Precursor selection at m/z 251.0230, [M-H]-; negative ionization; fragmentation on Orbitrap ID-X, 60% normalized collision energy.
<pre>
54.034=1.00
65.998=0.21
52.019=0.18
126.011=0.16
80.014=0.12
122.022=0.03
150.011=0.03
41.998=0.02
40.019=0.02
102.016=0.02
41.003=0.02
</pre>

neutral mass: 252.0302
formula: C11H9ClN2O3
diagnostic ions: 41.998 = cyanate
groups: carboxylic acid; lactam; benzene ring; aryl chloride
smiles: O=C(O)CC1=NN(c2cccc(Cl)c2)C(=O)C1
